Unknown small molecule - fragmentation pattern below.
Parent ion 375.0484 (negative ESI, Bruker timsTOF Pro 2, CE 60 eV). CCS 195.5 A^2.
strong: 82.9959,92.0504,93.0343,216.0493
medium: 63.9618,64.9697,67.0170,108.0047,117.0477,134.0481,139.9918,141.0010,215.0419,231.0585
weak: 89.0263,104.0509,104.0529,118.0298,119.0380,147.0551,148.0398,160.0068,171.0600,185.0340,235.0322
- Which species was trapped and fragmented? [M-H]-
- If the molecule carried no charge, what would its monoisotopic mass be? 376.0551
- Parent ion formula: C17H15N2O4S2-
- Can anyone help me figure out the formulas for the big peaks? 216.0493 C12H10NOS-, 92.0504 C6H6N-, 82.9959 C4H3S-
- Formula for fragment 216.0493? C12H10NOS-
- what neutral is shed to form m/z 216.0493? C5H5NO3S
- Determine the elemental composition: C17H16N2O4S2
- Sum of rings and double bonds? 11
- Contained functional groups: amide; sulfonamide; benzene ring; furan; thiophene
- Which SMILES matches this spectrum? O=C(NCc1cccs1)c1ccc(S(=O)(=O)NCc2ccco2)cc1
